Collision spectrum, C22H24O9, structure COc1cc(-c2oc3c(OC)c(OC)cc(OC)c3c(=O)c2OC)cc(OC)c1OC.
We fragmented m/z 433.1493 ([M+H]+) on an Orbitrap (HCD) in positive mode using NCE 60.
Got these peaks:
strong (>30%): 183.029 211.024 327.050 331.082 342.074 345.061 359.077 373.056 403.103
medium (5-30%): 195.066 288.064 289.071 314.079 343.082 357.098 360.085
